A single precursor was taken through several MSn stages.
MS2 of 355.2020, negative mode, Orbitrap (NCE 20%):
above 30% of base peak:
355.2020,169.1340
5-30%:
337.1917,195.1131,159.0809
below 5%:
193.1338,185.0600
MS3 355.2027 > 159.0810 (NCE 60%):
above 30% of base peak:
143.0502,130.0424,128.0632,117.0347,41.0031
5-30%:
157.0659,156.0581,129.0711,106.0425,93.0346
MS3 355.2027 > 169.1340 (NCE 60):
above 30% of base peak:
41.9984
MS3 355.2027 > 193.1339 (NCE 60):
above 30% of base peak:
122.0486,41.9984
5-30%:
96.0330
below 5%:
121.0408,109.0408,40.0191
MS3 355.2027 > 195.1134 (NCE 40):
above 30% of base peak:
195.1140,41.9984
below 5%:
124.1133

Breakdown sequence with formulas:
C21H27N2O3- -(C10H16N2O2)-> C11H11O-
C21H27N2O3- -(C12H10O2)-> C9H17N2O-
C21H27N2O3- -(C10H10O2)-> C11H17N2O-
C21H27N2O3- -(C11H12O)-> C10H15N2O2-
Adduct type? [M-H]-. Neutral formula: C21H28N2O3. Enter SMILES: CC1(C)CCC(NC(=O)C2CC23CCOc2ccccc23)(C(N)=O)CC1.
